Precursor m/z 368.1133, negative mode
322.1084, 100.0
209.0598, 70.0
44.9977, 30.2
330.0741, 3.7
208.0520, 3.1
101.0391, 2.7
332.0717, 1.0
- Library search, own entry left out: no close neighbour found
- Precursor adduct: [M+HCOO]-
- Which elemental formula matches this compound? C19H17NO4
- Losses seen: CH2O2 (formic acid from the adduct) to 322.1084
- Total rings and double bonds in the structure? 12
- Tentative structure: O=C(c1c(-c2ccccc2)oc2ccc(O)cc12)N1CCOCC1
- Which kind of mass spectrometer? Orbitrap ID-X
- CE: NCE 15/20/60 merged
